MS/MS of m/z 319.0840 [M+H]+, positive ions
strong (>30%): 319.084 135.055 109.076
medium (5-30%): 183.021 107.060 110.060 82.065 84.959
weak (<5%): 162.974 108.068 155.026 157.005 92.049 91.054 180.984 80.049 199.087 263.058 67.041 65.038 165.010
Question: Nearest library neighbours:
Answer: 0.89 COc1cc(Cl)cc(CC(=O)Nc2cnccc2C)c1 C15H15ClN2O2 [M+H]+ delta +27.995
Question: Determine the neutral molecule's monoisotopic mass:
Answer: 318.0771
Question: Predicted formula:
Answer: C16H15ClN2O3
Question: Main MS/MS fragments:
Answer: 183.021 C9H8ClO2+; 135.055 C7H7N2O+; 109.076 C6H9N2+
Question: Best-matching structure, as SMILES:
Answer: Cc1ccncc1NC(=O)Cc1cc(Cl)c2c(c1)OCCO2
Question: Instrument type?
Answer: Orbitrap ID-X
Question: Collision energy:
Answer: stepped or merged NCE 20/45/60
